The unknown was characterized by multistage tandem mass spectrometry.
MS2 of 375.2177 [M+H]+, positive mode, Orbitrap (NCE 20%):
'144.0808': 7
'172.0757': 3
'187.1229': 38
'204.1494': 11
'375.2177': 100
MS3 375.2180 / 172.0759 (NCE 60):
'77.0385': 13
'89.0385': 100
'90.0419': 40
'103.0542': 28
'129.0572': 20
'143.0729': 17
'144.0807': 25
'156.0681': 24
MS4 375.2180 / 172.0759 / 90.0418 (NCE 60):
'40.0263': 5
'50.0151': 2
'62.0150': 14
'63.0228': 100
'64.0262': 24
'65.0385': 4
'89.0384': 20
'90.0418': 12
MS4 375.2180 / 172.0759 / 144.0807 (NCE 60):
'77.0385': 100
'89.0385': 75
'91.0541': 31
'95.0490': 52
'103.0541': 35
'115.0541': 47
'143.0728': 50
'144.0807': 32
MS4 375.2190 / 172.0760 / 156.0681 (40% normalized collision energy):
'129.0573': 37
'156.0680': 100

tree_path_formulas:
C23H27N4O+, minus C12H17N3 gives C11H10NO+, minus CO gives C10H10N+
FORMULA: C23H26N4O
CLASS: Indoles and derivatives
SMILES: CC(C)CC(NC(=O)Cc1cn(C)c2ccccc12)c1nc2ccccc2[nH]1
